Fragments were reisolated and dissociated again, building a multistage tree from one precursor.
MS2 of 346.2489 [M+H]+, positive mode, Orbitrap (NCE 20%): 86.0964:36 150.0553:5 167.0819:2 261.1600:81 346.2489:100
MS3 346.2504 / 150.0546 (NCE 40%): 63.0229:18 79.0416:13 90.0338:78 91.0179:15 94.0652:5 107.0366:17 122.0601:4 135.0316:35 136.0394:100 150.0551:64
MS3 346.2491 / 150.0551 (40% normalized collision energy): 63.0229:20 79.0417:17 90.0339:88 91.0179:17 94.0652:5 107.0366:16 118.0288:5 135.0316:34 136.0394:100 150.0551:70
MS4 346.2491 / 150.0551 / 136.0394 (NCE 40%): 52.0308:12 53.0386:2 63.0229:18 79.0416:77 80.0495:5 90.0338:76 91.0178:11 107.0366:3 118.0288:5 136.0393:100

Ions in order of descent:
C20H32N3O2+, minus C12H24N2 gives C8H8NO2+, minus CH2 gives C7H6NO2+
{"formula": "C20H31N3O2", "smiles": "C1CCCCC1(CNC(=O)Cc1ccc(OC)cn1)N1CCCCC1"}
